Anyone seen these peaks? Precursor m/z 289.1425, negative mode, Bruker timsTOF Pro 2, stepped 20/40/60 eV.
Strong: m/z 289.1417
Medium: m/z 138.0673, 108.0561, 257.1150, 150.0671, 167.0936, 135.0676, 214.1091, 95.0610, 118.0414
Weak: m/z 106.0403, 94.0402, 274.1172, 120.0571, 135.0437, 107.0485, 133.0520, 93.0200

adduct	[M-H]-
neutral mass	290.1491
candidate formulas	C13H18N6O2 (+2.2 ppm), C18H23FS (-2.3 ppm), C14H27O2PS (+9.8 ppm), C13H20F6 (+9.8 ppm); 22 CHNOPSFCl formulas within 10 ppm
formula	C13H18N6O2
fragments	257.1150 C12H13N6O-; 138.0673 C6H8N3O-; 108.0561 C5H6N3-
neutral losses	CH4O (methanol) to 257.1150
smiles	C(=O)(c1cc(CC)n[nH]1)N1CC(OC)CC1c1ncn[nH]1
name	5-[(2S,4R)-1-(3-ethyl-1H-pyrazole-5-carbonyl)-4-methoxypyrrolidin-2-yl]-1H-1,2,4-triazole
